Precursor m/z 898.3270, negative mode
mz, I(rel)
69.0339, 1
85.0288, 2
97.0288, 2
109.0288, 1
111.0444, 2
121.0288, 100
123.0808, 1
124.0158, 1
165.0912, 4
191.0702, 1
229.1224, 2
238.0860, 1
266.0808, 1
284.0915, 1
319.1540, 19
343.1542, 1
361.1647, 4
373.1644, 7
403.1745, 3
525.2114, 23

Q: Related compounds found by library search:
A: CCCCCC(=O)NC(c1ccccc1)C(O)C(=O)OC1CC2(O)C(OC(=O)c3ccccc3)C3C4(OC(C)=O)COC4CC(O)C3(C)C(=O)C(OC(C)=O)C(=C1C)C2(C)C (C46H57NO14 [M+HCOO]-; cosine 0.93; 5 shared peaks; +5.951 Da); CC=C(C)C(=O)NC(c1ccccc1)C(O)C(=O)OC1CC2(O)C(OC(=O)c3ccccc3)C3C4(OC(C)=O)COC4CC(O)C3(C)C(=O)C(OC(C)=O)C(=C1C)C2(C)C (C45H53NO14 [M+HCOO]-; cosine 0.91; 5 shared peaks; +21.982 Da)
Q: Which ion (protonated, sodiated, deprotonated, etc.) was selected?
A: [M+HCOO]-
Q: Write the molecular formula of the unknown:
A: C47H51NO14
Q: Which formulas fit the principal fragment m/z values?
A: 525.2114 C29H33O9-; 319.1540 C18H23O5-; 121.0288 C7H5O2-
Q: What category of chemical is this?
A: Prenol lipids / Diterpenoids
Q: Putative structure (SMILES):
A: CC(=O)OC1C(=O)C2(C)C(O)CC3OCC3(OC(C)=O)C2C(OC(=O)c2ccccc2)C2(O)CC(OC(=O)C(O)C(NC(=O)c3ccccc3)c3ccccc3)C(C)=C1C2(C)C
Q: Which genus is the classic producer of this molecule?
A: Taxus
Q: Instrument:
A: Orbitrap ID-X
Q: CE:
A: stepped or merged NCE 15/20/60
